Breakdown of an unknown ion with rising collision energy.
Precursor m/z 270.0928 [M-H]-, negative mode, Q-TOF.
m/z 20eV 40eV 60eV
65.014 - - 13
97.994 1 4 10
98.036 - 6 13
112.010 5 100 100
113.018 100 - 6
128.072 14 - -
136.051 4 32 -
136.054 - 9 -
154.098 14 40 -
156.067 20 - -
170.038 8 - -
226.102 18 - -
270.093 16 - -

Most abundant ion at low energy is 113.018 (C4H5N2S-); at high energy it is 112.010 (C4H4N2S-).
Fragments: 226.102 C10H16N3OS-, 156.067 C7H10NO3-, 128.072 C6H10NO2-, 113.018 C4H5N2S-, 112.010 C4H4N2S-
Formula: C11H17N3O3S
Smiles: CCCC(NCC(=O)Nc1nc(C)cs1)C(=O)O
